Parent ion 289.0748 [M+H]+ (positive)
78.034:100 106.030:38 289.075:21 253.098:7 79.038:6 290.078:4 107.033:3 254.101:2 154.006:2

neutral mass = 288.0666
formula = C15H13ClN2O2
neutral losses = ClH (hydrogen chloride) to 253.098
smiles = CC1CN(C(=O)c2ccccn2)c2cc(Cl)ccc2O1
instrument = Bruker timsTOF Pro 2
collision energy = stepped 20/40/60 eV
ccs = 162.8
